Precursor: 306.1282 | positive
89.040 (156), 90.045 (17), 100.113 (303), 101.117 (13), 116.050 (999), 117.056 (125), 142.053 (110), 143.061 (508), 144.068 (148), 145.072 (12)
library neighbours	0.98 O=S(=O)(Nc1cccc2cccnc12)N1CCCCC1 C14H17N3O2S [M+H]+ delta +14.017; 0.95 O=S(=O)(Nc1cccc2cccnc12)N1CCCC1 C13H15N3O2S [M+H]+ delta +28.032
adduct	[M+H]+
candidate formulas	C7H21ClFN7OS (+2.7 ppm), C15H19N3O2S (+3.7 ppm), C9H19ClF3N5O (-6.9 ppm), C10H19F4N3OS (+8.0 ppm); 42 CHNOPSFCl formulas within 10 ppm
formula	C15H19N3O2S
smiles	CC1CCN(S(=O)(=O)Nc2cccc3cccnc23)CC1
name	4-methyl-N-(8-quinolinyl)-1-piperidinesulfonamide
instrument	Bruker timsTOF Pro 2
collision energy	60 eV
ccs	167.8
